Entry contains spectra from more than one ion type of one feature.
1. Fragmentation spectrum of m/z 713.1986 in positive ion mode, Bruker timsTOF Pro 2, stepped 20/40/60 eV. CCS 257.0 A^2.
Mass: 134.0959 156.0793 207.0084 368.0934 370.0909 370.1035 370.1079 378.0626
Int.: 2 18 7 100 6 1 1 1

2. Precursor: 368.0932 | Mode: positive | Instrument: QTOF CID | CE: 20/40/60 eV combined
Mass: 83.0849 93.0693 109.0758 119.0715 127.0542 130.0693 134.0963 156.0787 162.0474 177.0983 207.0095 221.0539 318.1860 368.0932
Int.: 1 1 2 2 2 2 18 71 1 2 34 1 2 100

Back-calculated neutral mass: 345.1047 from 713.1986 as [2M+Na]+; 345.1040 from 368.0932 as [M+Na]+.
formula: C18H19NO4S
fragments: from the [M+Na]+ precursor, 156.0787 C9H11NNa+; 134.0963 C9H12N+
smiles: CN(C(=O)c1cc2c(s1)CCOC2)C(Cc1ccccc1)C(=O)O
